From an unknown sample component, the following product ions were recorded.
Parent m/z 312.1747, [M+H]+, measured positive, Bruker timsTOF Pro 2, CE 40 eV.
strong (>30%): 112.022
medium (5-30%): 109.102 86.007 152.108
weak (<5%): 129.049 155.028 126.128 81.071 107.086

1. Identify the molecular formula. C15H25N3O2S
2. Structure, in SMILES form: COCCC1(CNC(=O)NC(C)c2nccs2)CCCC1
3. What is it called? 3-{[1-(2-methoxyethyl)cyclopentyl]methyl}-1-[1-(1,3-thiazol-2-yl)ethyl]urea
